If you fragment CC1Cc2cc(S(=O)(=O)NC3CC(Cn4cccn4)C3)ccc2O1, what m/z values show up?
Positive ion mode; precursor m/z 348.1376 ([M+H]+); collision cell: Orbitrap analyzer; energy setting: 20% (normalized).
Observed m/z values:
67.054 7 C5H7+
69.045 6 C3H5N2+
84.081 3 C5H10N+
122.084 3 C7H10N2+
135.092 69 C8H11N2+
148.087 8 C8H10N3+
149.060 3
149.095 2 C8H11N3+
161.071 3
181.032 3 C9H9O2S+
197.027 88 C9H9O3S+
214.065 55 C8H12N3O2S+
280.101 11 C14H18NO3S+
348.138 100 C17H22N3O3S+
